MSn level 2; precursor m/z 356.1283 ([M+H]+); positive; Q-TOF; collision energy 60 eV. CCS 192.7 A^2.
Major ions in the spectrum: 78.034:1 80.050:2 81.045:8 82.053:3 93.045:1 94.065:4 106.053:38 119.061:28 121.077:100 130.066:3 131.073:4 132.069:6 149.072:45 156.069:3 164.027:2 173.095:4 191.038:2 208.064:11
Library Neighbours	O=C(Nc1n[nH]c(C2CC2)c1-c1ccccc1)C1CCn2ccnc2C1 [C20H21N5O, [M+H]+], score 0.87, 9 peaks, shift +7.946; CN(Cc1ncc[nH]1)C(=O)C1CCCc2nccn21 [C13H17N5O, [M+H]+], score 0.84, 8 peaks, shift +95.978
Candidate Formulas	C18H18ClN5O (+2.9 ppm), C9H19F5N5O2P (+3.9 ppm), C12H19F2N3O7 (+5.4 ppm); 81 CHNOPSFCl formulas within 10 ppm
Formula	C18H18ClN5O
Fragments	149.072 C8H9N2O+; 121.077 C7H9N2+; 106.053 C6H6N2+
Smiles	Cc1[nH]nc(NC(=O)C2CCn3ccnc3C2)c1-c1ccc(Cl)cc1
Name	N-[4-(4-chlorophenyl)-5-methyl-1H-pyrazol-3-yl]-5H,6H,7H,8H-imidazo[1,2-a]pyridine-7-carboxamide
